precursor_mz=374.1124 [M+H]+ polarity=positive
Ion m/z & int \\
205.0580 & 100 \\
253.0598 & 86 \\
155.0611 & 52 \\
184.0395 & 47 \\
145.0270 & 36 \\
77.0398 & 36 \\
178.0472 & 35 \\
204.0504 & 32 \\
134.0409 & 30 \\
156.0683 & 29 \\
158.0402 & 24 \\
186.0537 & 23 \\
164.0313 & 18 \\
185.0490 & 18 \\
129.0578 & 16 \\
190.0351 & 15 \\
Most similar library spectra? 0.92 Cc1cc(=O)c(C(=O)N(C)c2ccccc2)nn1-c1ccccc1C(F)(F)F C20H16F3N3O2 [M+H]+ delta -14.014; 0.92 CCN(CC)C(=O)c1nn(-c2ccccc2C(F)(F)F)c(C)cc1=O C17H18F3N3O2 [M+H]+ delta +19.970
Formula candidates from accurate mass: C19H14F3N3O2 (+3.5 ppm), C15H21Cl2N5O2 (-5.6 ppm), C18H22ClF2NOS (-7.4 ppm), C14H23ClF2NO4P (+8.0 ppm), C12H19F4N5S2 (+8.9 ppm); 118 CHNOPSFCl formulas within 10 ppm
So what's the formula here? C19H14F3N3O2
What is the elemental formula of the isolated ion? C19H15F3N3O2+
Write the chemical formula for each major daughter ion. 253.0598 C12H8F3N2O+; 156.0683 C10H8N2+; 145.0270 C7H4F3+
What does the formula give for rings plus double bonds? 13
Please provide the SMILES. n1(-c2ccccc2C(F)(F)F)nc(C(=O)Nc2ccccc2)c(=O)cc1C
Structure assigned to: 6-methyl-4-oxo-N-phenyl-1-[2-(trifluoromethyl)phenyl]-1,4-dihydropyridazine-3-carboxamide
Instrument: Bruker timsTOF Pro 2
CE: 60 eV
CCS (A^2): 180.5
